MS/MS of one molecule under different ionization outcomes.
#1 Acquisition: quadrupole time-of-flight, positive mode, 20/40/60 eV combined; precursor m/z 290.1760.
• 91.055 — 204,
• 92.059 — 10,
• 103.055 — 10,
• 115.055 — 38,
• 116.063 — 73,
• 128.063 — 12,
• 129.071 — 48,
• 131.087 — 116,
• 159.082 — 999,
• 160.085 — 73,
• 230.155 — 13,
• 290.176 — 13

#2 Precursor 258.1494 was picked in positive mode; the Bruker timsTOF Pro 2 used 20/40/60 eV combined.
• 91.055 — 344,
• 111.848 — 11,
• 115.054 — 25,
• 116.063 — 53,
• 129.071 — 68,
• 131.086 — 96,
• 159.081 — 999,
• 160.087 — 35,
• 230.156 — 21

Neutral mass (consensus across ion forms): 289.1687 from 290.1760 as [M+H]+, 289.1683 from 258.1494 as [M+H-CH3OH]+
Question: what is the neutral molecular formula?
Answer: C17H23NO3
Question: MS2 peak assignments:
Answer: from the [M+H]+ precursor, 159.082 C11H11O+; 131.087 C10H11+; 129.071 C10H9+; 116.063 C9H8+; 91.055 C7H7+
Question: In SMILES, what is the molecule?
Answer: COC(=O)C(NC(=O)c1ccc2c(c1)CCCC2)C(C)C
Question: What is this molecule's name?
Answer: methyl 3-methyl-2-[(5,6,7,8-tetrahydronaphthalen-2-yl)formamido]butanoate
